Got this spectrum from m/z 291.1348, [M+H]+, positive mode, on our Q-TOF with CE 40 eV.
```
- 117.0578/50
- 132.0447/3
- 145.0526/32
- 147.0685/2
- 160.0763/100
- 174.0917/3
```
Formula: C15H18N2O4
Precursor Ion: C15H19N2O4+
Fragments: 160.0763 C10H10NO+; 145.0526 C9H7NO+; 117.0578 C8H7N+
Smiles: COc1ccc2c(ccn2CC(=O)NC(C)CC(=O)O)c1
